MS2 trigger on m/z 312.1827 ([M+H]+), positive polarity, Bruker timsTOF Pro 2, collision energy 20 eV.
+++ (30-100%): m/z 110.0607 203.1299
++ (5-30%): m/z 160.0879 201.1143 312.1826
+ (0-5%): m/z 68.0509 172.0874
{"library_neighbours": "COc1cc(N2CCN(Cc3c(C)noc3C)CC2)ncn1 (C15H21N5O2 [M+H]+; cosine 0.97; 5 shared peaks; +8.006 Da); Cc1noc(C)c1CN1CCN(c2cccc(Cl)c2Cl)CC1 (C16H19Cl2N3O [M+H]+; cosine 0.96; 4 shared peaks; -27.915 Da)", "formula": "C17H21N5O", "fragments": "203.1299 C11H15N4+; 201.1143 C11H13N4+; 160.0879 C9H10N3+; 110.0607 C6H8NO+", "groups": "tertiary amine; nitrile; pyridine; piperazine", "smiles": "Cc1ccc(C#N)c(N2CCN(Cc3c(C)noc3C)CC2)n1"}
